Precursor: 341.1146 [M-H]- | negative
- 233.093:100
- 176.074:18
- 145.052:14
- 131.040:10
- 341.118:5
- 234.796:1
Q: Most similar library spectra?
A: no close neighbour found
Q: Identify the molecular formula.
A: C18H18N2O5
Q: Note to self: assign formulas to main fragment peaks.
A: 176.074 C10H10NO2-, 131.040 C8H5NO-
Q: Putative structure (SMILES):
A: COC(=O)c1ccc2c(c1)CCC(NC(=O)Cc1ccco1)C(=O)N2
Q: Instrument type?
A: Bruker timsTOF Pro 2
Q: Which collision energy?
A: stepped 20/40/60 eV
Q: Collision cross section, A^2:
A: 261.9
